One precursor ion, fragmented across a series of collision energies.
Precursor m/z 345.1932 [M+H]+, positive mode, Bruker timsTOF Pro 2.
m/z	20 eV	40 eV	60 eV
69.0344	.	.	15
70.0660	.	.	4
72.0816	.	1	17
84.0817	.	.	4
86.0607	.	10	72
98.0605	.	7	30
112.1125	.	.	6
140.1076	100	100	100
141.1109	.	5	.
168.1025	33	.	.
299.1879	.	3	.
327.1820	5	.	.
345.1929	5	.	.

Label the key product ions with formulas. 168.1025 C9H14NO2+; 140.1076 C8H14NO+; 98.0605 C5H8NO+; 86.0607 C4H8NO+; 72.0816 C4H10N+; 69.0344 C4H5O+. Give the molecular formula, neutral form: C18H24N4O3. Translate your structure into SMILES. Cc1ccc(-c2n[nH]c(NC(=O)C(C(C)C)N3CCCC3=O)c2C)o1.
